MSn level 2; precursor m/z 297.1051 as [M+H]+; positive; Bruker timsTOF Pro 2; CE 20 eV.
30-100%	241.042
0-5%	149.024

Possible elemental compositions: C14H14F2N2O3 (+1.9 ppm), C9H14F6N2O2 (+6.3 ppm), C14H14F6 (-7.2 ppm), C15H21O2PS (-7.3 ppm); 41 CHNOPSFCl formulas within 10 ppm. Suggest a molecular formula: C14H14F2N2O3. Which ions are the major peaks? 241.042 C10H7F2N2O3+. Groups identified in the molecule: ester; benzene ring. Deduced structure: CC(C)(C)OC(=O)c1ccc(-c2nnc(C(F)F)o2)cc1.
